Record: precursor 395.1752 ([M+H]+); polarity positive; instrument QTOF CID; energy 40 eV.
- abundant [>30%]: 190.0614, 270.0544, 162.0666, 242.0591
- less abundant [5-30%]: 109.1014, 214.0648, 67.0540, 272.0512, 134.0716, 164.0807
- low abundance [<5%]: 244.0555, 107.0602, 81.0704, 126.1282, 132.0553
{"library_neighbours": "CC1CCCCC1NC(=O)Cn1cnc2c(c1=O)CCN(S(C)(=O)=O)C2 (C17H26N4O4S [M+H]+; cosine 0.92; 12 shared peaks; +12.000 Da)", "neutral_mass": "394.1675", "candidate_formulas": "C18H26N4O4S (+1.1 ppm), C16H31N2O5PS (-3.1 ppm), C22H18N8 (+6.3 ppm), C14H30Cl2F2N4O2 (-8.8 ppm); 110 CHNOPSFCl formulas within 10 ppm", "formula": "C18H26N4O4S", "groups": "amide; sulfonamide; pyrimidine", "smiles": "CS(=O)(=O)N1CCc2c(ncn(CC(=O)NCCC3=CCCCC3)c2=O)C1"}
